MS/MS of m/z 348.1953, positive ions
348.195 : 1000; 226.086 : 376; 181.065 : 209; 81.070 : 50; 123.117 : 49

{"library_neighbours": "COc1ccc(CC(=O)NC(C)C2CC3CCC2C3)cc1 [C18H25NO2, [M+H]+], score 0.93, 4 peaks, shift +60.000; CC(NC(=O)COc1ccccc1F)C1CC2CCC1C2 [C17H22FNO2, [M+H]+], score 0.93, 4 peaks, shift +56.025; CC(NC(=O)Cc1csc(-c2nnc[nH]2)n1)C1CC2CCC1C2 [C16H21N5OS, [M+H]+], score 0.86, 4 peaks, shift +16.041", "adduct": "[M+H]+", "formula": "C23H25NO2", "fragments": "226.086 C14H12NO2+; 181.065 C13H9O+; 123.117 C9H15+; 81.070 C6H9+", "smiles": "CC(NC(=O)C1c2ccccc2Oc2ccccc21)C1CC2CCC1C2", "instrument": "Orbitrap ID-X", "collision_energy": "20% (normalized)"}
